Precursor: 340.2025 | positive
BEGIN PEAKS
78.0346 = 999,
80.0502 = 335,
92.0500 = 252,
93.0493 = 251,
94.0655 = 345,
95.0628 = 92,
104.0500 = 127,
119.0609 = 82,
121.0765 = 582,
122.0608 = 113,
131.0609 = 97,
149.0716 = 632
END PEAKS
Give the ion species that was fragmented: [M+H]+. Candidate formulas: C13H25N9S (-0.4 ppm), C12H27ClFN7O (+0.8 ppm), C20H25N3O2 (+1.6 ppm), C17H26FN3O3 (-1.8 ppm); 29 CHNOPSFCl formulas within 10 ppm. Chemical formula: C20H25N3O2. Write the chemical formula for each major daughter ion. 149.0716 C8H9N2O+; 121.0765 C7H9N2+; 78.0346 C5H4N+. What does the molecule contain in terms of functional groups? amide; benzene ring; pyridine; piperidine. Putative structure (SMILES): O(Cc1ccccc1)C1CCN(C(=O)c2cccnc2N(C)C)CC1. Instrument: Bruker timsTOF Pro 2. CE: 60 eV. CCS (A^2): 186.2.
